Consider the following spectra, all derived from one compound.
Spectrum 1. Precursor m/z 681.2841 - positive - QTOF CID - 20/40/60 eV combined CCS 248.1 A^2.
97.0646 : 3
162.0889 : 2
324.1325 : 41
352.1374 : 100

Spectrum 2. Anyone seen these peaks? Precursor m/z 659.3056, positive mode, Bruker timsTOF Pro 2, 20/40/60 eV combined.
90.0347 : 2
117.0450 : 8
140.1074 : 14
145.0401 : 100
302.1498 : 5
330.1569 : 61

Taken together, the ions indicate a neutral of 329.1474 from 681.2841 as [2M+Na]+; 329.1492 from 659.3056 as [2M+H]+.
Composition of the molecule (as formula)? C16H19N5O3
Annotate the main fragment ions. from the [2M+Na]+ precursor, 352.1374 C16H19N5NaO3+
Structure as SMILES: O=C(O)CCC1CCCCN1C(=O)c1cccc(-n2cnnn2)c1
